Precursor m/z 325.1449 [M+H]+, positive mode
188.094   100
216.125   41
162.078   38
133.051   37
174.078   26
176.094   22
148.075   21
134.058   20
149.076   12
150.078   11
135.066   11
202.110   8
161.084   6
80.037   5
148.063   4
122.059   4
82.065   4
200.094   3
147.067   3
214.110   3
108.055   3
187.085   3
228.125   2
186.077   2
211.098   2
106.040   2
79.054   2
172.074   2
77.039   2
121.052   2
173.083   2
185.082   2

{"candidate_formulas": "C13H17F5N4 (+0.9 ppm), C13H20N6O2S (+2.4 ppm), C18H17FN4O (-3.1 ppm), C14H25FO5S (-9.4 ppm); 49 CHNOPSFCl formulas within 10 ppm", "formula": "C13H20N6O2S", "smiles": "Cn1ncc2c(N3CCCC(CNS(C)(=O)=O)C3)ncnc21", "instrument": "Bruker timsTOF Pro 2", "collision_energy": "60 eV", "ccs": "169.7"}
